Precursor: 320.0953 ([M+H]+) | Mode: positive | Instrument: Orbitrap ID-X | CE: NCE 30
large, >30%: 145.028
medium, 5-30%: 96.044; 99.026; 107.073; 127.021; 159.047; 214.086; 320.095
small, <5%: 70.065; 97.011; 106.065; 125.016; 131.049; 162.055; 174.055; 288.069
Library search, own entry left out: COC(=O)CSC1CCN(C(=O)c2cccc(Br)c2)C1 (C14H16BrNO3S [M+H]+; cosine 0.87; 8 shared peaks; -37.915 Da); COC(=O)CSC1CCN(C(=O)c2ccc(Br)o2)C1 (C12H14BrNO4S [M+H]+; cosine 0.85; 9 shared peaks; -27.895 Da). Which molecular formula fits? C16H17NO4S. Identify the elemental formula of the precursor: C16H18NO4S+. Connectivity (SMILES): COC(=O)CSC1CCN(C(=O)c2cc3ccccc3o2)C1.
